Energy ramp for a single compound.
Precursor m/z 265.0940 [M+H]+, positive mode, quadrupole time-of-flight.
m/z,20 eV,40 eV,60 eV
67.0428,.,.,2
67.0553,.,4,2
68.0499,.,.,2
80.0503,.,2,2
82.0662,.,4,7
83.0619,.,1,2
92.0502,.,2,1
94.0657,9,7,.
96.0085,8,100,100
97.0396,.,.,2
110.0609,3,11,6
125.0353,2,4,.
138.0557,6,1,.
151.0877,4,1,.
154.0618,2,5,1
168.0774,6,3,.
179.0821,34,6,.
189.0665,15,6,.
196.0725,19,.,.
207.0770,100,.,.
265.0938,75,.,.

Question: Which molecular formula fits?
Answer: C11H12N4O4
Question: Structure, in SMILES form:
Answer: O=C(c1ccon1)N1CCCC(c2n[nH]c(=O)o2)C1
